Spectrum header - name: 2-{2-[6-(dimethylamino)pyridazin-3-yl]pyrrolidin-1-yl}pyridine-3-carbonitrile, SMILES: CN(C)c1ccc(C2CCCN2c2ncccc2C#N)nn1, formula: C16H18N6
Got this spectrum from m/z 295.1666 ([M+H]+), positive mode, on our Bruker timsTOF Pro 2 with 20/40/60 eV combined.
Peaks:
91.055 5
106.066 6
131.061 7
132.066 11
132.081 4
133.077 14
160.087 6
161.095 16
174.103 5
176.119 100
295.167 36
